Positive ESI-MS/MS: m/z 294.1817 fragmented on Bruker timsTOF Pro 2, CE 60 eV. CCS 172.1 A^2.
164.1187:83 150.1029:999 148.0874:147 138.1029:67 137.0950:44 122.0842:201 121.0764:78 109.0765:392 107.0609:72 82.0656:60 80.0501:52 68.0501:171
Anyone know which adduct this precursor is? [M+H]+
If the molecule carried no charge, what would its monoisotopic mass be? 293.1739
Candidate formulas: C8H23N9OS (-0.7 ppm), C15H23N3O3 (+1.6 ppm), C9H24N7O2P (+5.2 ppm), C13H20FN7 (-6.8 ppm); 14 CHNOPSFCl formulas within 10 ppm
What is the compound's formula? C15H23N3O3
Which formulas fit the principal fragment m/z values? 164.1187 C9H14N3+; 150.1029 C8H12N3+; 148.0874 C8H10N3+; 122.0842 C7H10N2+; 121.0764 C7H9N2+; 109.0765 C6H9N2+; 107.0609 C6H7N2+; 68.0501 C4H6N+
Identify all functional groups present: carboxylic acid, pyrimidine
Which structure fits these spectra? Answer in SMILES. Cc1nc(C)c(C)c(NCC(C(=O)O)C2CCOCC2)n1
Identify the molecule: 2-(oxan-4-yl)-3-[(2,5,6-trimethylpyrimidin-4-yl)amino]propanoic acid
